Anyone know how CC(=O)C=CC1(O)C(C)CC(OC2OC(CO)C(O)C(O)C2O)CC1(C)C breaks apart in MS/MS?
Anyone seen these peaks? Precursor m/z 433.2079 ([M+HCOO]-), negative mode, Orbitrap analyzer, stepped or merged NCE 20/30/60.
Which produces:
No.       m/e       Abund     ion
1         433.2066  78
2         387.2002  52        C19H31O8-
3         161.0453  29        C6H9O5-
4         101.0240  28        C4H5O3-
5         89.0241   58        C3H5O3-
6         71.0135   28        C3H3O2-
7         59.0135   55        C2H3O2-
8         44.9978   1000      CHO2-
